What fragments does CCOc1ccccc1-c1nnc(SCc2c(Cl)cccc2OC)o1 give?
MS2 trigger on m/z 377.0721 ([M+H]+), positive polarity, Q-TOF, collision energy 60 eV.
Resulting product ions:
m=89.039 i=20 / m=91.054 i=10 / m=99.000 i=8 / m=125.016 i=100
m=155.026 i=5
